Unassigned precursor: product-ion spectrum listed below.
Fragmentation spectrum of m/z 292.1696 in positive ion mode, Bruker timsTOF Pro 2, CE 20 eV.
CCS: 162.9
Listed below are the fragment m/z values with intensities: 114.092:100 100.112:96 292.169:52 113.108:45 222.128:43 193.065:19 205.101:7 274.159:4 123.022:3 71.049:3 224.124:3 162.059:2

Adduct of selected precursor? [M+H]+
Monoisotopic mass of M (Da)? 291.1617
Ion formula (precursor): C12H26N3O3S+
Assign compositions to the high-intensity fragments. 114.092 C6H12NO+, 113.108 C6H13N2+, 100.112 C6H14N+
Empirical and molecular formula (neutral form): C12H25N3O3S
Write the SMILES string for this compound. CC(C)C(=O)NCCNS(=O)(=O)N1CCCCCC1
What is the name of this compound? N-{2-[(azepane-1-sulfonyl)amino]ethyl}-2-methylpropanamide
